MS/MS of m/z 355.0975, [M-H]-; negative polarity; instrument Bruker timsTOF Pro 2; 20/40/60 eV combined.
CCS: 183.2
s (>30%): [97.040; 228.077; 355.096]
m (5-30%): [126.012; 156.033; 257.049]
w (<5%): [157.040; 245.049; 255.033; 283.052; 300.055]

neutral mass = 356.1040
formula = C18H17ClN4O2
smiles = CCc1nnc(CNc2ccccc2C(=O)Nc2ccc(Cl)cc2)o1
